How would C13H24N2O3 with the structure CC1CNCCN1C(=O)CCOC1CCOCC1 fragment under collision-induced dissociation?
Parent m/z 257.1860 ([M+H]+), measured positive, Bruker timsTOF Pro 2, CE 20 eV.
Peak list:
**+++, 30-100%** 155.118 [C8H15N2O+] / 173.129 [C8H17N2O2+] / 185.129 [C9H17N2O2+] / 257.187 [C13H25N2O3+]
**++, 5-30%** 101.108 [C5H13N2+] / 116.070 [C5H10NO2+]
**+, 0-5%** 67.054 [C5H7+] / 85.064 [C5H9O+] / 156.103 [C8H14NO2+]
